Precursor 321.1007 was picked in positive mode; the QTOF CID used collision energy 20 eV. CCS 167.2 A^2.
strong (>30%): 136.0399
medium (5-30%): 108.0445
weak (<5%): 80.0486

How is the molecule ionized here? [M+H]+
MolecularFormula: C16H17ClN2O3
Which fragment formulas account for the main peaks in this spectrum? 136.0399 C7H6NO2+; 108.0445 C6H6NO+
Q: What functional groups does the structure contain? amide; benzene ring; pyridine; aryl chloride
Q: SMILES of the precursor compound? CC(CNC(=O)Cn1ccccc1=O)Oc1ccc(Cl)cc1
